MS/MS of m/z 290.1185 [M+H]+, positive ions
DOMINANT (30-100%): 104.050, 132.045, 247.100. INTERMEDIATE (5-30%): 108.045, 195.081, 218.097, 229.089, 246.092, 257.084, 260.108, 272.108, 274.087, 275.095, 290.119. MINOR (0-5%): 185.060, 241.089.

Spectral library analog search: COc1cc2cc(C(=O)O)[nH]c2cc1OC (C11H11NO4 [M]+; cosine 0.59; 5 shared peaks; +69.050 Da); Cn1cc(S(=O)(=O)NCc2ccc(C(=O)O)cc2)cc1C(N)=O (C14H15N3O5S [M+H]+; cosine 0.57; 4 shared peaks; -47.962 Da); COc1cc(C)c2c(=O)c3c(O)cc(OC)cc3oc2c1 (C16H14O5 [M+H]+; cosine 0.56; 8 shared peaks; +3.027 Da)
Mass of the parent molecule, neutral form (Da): 289.1103
Which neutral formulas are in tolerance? C13H21Cl2N3 (-0.1 ppm), C16H16FNO3 (-0.7 ppm), C19H15NO2 (+3.3 ppm), C13H17F2NO4 (-4.6 ppm); 17 CHNOPSFCl formulas within 5 ppm
Give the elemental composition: C19H15NO2
Can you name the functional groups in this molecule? ketone, methoxy, benzene ring, pyridine
Putative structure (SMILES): COc1ccc2cc(C(=O)C=Cc3cccnc3)ccc2c1
Which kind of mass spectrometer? Orbitrap ID-X
Collision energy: NCE 45%
